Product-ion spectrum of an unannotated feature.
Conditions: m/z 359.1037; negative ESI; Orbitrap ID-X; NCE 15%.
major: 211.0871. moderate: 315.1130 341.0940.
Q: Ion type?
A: [M-H]-
Q: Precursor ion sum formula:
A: C21H15N2O4-
Q: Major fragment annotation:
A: 341.0940 C21H13N2O3-, 315.1130 C20H15N2O2-, 211.0871 C13H11N2O-
Q: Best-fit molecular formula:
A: C21H16N2O4
Q: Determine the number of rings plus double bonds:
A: 15
Q: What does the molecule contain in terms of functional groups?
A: carboxylic acid, amide, benzene ring
Q: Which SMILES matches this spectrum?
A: O=C(Nc1ccccc1)c1ccccc1NC(=O)c1ccccc1C(=O)O
Q: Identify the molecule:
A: 2-{[2-(anilinocarbonyl)anilino]carbonyl}benzoic acid
